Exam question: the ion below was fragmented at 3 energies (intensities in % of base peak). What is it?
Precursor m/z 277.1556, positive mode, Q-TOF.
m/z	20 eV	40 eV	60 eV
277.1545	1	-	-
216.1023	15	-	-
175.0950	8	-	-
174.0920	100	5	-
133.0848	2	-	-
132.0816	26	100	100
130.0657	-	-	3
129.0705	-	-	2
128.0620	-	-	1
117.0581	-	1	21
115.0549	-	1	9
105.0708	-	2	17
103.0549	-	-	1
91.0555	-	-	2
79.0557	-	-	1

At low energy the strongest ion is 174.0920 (C11H12NO+), but at high energy 132.0816 (C9H10N+) outgrows it.
{"adduct": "[M+H]+", "fragments": "216.1023 C13H14NO2+, 174.0920 C11H12NO+, 132.0816 C9H10N+, 117.0581 C8H7N+, 105.0708 C8H9+", "formula": "C15H20N2O3", "smiles": "C(C)(=O)N1CCc2ccccc2C1CC(=O)NCCO"}
